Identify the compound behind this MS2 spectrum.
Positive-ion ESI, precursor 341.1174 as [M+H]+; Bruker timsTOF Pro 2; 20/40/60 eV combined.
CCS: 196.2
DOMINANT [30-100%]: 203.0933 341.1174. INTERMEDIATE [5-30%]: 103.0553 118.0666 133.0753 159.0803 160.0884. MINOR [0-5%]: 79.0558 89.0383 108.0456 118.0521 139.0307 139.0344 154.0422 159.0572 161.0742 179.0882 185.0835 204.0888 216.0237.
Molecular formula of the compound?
C18H17ClN4O
Detected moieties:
amide; benzene ring; aryl chloride
Structure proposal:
Cc1cc(C(=O)NC(C)c2ccccc2Cl)ccc1-n1cncn1
